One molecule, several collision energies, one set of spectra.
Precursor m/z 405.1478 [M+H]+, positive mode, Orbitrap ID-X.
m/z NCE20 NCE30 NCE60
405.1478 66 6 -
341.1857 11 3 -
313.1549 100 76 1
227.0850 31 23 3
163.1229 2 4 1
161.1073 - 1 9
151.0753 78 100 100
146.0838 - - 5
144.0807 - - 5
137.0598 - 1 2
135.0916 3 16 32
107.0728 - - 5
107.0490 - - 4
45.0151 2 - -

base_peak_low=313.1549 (C18H21N2O3+); base_peak_high=151.0753 (C9H11O2+)
fragments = 341.1857 C20H25N2O3+, 313.1549 C18H21N2O3+, 227.0850 C10H15N2O2S+, 151.0753 C9H11O2+, 135.0916 C8H11N2+
formula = C20H24N2O5S
smiles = COc1ccc(CC(=O)Nc2cc(N3CCCS3(=O)=O)ccc2C)cc1OC
